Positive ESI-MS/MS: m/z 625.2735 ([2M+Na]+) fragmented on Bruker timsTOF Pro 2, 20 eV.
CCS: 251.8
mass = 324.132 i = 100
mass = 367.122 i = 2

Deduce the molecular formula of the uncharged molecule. C16H19N3O3
Exercise: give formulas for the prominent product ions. 324.132 C16H19N3NaO3+
